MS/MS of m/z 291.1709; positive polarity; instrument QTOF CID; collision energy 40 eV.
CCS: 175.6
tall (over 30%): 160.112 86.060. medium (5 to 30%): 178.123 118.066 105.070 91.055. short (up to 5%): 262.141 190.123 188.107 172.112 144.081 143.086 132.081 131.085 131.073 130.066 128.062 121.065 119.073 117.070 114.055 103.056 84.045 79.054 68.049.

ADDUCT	[M+H]+
FORMULA	C16H22N2O3
SMILES	CC1CN(C(=O)C2CNCCO2)CC(c2ccccc2)O1
